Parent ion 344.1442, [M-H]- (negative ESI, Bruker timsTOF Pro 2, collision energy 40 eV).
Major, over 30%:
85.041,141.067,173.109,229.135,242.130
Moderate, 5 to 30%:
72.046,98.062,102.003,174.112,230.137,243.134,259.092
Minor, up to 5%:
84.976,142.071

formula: C18H23N3O2S
smiles: CCC(=O)N1CSCC1C(=O)NCCc1c[nH]c2cc(C)ccc12
name: N-[2-(6-methyl-1H-indol-3-yl)ethyl]-3-propanoyl-1,3-thiazolidine-4-carboxamide
